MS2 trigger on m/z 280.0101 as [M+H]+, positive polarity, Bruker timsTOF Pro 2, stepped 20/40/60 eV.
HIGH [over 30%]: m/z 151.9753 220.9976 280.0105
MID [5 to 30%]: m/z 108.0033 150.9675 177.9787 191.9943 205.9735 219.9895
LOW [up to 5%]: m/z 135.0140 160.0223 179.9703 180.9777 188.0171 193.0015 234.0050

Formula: C12H9NO3S2
Neutral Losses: C2H4O2 (acetic acid) to 219.9895
Smiles: Cc1nc2c(cc(OCC(=O)O)c3ccsc32)s1
